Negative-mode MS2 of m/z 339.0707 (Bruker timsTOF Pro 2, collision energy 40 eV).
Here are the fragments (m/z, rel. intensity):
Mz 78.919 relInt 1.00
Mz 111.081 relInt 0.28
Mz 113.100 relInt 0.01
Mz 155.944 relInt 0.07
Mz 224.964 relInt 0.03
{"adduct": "[M-H]-", "neutral_mass": "340.0786", "formula": "C15H21BrN2O2", "groups": "amide, pyridine, aryl bromide", "smiles": "CC1CCCCC1OCCNC(=O)c1cncc(Br)c1"}
